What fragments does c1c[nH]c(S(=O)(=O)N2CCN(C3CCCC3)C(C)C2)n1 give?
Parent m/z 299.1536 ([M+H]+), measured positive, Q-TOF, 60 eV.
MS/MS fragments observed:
69.045 / 6 | 70.065 / 5 | 85.077 / 100 | 96.081 / 7 | 97.076 / 7 | 99.092 / 13 | 101.108 / 7 | 112.112 / 10 | 126.129 / 6 | 130.991 / 5 | 153.139 / 7 | 174.035 / 5
CCS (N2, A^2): 162.9
